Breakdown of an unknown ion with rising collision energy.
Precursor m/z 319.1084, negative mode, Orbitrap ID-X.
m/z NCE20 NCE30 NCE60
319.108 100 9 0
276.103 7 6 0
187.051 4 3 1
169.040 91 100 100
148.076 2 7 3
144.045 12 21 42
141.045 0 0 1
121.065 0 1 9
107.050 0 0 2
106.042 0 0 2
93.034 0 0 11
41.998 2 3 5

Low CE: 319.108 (C19H15N2O3-) most intense. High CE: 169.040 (C10H5N2O-) most intense.
{"adduct": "[M-H]-", "fragments": "169.040 C10H5N2O-; 144.045 C9H6NO-; 93.034 C6H5O-", "formula": "C19H16N2O3", "smiles": "CC1Oc2ccccc2C1NC(=O)c1c[nH]c(=O)c2ccccc12"}
